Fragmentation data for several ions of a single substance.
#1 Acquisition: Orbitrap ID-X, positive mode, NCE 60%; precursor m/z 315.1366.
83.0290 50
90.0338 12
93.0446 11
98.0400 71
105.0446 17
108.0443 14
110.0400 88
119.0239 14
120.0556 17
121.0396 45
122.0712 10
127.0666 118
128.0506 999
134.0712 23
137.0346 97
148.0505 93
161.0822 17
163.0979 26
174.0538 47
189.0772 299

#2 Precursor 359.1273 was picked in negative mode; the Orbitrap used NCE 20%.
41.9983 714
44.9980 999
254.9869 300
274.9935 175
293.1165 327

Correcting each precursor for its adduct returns 314.1293 from 315.1366 as [M+H]+, 314.1291 from 359.1273 as [M+HCOO]-.
FORMULA: C15H15FN6O
FRAGMENTS: from the [M+HCOO]- precursor, 41.9983 CNO-
SMILES: Cc1nn(C)c2ncc(NC(=O)NCc3ncccc3F)cc12
